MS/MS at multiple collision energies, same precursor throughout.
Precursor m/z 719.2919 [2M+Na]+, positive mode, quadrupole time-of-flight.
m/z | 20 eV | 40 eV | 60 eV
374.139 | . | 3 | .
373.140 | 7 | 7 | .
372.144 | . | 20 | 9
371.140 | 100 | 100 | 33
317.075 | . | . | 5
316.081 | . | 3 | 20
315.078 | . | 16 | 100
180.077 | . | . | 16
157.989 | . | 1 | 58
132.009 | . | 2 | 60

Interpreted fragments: 315.078 C14H16N2NaO3S+, 157.989 C3H5NNaO3S+, 132.009 C2H7NNaO2S+
Formula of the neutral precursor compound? C18H24N2O3S
Annotated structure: CC(C)(C)S(=O)(=O)CCNC(=O)NCc1ccc2ccccc2c1
